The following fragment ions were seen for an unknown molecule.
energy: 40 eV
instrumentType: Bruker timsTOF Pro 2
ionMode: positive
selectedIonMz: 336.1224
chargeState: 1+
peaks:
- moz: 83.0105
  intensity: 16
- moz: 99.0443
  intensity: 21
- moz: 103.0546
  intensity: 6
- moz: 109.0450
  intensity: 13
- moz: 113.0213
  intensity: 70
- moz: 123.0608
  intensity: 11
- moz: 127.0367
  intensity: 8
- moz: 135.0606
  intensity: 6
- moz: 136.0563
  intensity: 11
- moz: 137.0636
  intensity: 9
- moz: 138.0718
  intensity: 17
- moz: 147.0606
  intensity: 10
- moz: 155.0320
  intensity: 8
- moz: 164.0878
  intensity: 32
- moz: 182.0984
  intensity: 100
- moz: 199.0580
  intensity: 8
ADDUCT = [M+H]+
FORMULA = C15H17F4NO3
GROUPS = amide, benzene ring, morpholine, trifluoromethyl, aryl fluoride
SMILES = O=C(CCOCC(F)(F)F)N1CCOC(c2ccccc2F)C1
